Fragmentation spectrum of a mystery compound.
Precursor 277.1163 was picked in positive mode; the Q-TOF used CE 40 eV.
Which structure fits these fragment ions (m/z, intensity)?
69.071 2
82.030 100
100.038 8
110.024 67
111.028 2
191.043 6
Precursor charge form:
[M+H]+
What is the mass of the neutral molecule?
276.1086
Parent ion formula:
C12H16F3N2O2+
Label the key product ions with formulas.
191.043 C7H6F3N2O+; 110.024 C5H4NO2+; 100.038 C2H5F3N+
How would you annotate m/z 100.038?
C2H5F3N+
Which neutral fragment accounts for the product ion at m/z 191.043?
C5H10O
What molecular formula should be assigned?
C12H15F3N2O2
RDBE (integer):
5
What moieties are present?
amide; trifluoromethyl
SMILES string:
CC(C1CC1)N(CC(F)(F)F)C(=O)Cc1ccon1
